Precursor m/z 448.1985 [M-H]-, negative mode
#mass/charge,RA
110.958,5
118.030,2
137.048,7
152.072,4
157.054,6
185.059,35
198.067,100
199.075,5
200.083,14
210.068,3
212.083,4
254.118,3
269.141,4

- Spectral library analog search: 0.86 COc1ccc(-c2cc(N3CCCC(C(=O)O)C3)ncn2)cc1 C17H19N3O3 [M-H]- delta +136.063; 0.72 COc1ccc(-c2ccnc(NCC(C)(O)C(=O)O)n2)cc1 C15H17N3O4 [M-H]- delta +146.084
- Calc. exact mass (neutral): 449.2063
- Candidate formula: C24H27N5O4
- Formula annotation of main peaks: 200.083 C11H10N3O-; 198.067 C11H8N3O-; 185.059 C10H7N3O-
- Structural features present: methoxy, urea, benzene ring, piperazine
- Which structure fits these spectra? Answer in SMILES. COc1ccc(-c2ccc(N3CCN(C(=O)Nc4cc(OC)cc(OC)c4)CC3)nn2)cc1
- Which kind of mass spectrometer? Orbitrap ID-X
- Energy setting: 60% (normalized)
